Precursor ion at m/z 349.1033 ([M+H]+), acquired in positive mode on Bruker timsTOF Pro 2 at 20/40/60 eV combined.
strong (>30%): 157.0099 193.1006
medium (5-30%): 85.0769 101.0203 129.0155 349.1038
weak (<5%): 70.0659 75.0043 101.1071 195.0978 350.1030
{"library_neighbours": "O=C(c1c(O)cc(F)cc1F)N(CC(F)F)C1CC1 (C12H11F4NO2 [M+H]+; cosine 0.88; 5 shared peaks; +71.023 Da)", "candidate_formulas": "C14H18F2N2O4S (+1.4 ppm), C10H21ClN2O9 (+7.1 ppm), C15H17N4O4P (-7.8 ppm); 107 CHNOPSFCl formulas within 10 ppm", "formula": "C14H18F2N2O4S", "groups": "amide, phenol, sulfonamide, benzene ring, piperazine, aryl fluoride", "smiles": "CCS(=O)(=O)N1CCN(C(=O)c2cc(F)cc(F)c2O)C(C)C1"}
